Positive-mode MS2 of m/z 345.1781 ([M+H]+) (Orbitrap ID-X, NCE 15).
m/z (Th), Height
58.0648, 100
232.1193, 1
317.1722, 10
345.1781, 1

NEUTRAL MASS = 344.1709
FORMULA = C15H20N8O2
PRECURSOR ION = C15H21N8O2+
FRAGMENTS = 58.0648 C3H8N+
RDBE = 10
SMILES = c1nc(C(=O)N2CCN(C(=O)CN(C)C)CC2)ccc1-n1cnnn1
